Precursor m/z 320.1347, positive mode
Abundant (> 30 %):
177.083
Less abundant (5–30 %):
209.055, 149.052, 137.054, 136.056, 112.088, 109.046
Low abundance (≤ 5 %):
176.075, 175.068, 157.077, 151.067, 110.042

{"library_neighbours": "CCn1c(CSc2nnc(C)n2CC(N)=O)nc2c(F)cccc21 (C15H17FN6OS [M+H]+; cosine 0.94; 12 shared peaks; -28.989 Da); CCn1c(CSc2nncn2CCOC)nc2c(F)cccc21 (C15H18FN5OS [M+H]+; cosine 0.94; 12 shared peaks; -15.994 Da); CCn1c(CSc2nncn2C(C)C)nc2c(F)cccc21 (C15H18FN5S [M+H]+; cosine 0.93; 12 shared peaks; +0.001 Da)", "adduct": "[M+H]+", "candidate_formulas": "C11H21ClF3N3O2 (0.0 ppm), C10H22FNO9 (-1.4 ppm), C15H18FN5S (+2.3 ppm), C12H24F3NOS2 (+7.2 ppm), C12H22FN5S2 (-8.3 ppm); 41 CHNOPSFCl formulas within 10 ppm", "formula": "C15H18FN5S", "fragments": "209.055 C10H10FN2S+; 177.083 C10H10FN2+; 149.052 C8H6FN2+; 112.088 C5H10N3+; 109.046 C7H6F+", "smiles": "CCc1nnc(SCc2nc3c(F)cccc3n2CC)n1C", "instrument": "Bruker timsTOF Pro 2", "collision_energy": "40 eV", "ccs": "173.4"}
